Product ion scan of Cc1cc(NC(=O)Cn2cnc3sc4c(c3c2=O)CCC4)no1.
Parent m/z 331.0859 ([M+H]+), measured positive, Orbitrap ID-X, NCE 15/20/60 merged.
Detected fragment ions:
[
233.038, 1.000 <C11H9N2O2S+>
175.032, 0.737 <C9H7N2S+>
177.048, 0.141 <C9H9N2S+>
205.043, 0.127 <C10H9N2OS+>
223.054, 0.077
331.086, 0.064 <C15H15N4O3S+>
178.032, 0.029
176.016, 0.023 <C9H6NOS+>
139.050, 0.022 <C6H7N2O2+>
193.043, 0.022 <C9H9N2OS+>
150.037, 0.021
]
